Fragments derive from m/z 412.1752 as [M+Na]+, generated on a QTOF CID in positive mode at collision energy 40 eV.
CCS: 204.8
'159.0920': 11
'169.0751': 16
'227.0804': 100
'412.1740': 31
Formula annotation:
C22H23N5O2
Precursor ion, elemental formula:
C22H23N5NaO2+
Rings/DBs:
14
What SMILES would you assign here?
CC(=O)NCc1ccc(CNC(=O)N2Cc3cnn(-c4ccccc4)c3C2)cc1
What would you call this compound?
N-{[4-(acetamidomethyl)phenyl]methyl}-1-phenyl-1H,4H,5H,6H-pyrrolo[3,4-c]pyrazole-5-carboxamide
